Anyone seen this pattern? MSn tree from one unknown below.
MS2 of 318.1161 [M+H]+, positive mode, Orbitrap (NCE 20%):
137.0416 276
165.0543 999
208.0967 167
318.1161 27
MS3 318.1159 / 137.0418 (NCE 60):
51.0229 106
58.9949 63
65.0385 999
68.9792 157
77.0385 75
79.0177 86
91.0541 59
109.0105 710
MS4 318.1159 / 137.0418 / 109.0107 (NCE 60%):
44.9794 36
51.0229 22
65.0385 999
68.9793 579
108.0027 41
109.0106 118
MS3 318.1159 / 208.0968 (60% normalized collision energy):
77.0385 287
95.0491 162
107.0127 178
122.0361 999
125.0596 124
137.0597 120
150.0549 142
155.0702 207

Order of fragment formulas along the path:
C17H20NO3S+, minus C9H11NO3 gives C8H9S+, minus C2H4 gives C6H5S+
C17H20NO3S+, minus C6H6S gives C11H14NO3+
Formula: C17H19NO3S
Smiles: O(C)c1cc(OC)cc(C(=O)NCCSc2ccccc2)c1
